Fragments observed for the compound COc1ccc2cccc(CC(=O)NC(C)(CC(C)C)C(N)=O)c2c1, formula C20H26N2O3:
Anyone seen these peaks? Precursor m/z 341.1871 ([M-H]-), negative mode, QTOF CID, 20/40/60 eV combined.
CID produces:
low, ≤ 5 %: [112.0276, 182.0367]
mid, 5–30 %: [197.0608, 141.0712]
high, > 30 %: [156.0581, 169.0982, 171.0815, 143.1190, 341.1876]
CCS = 181.3
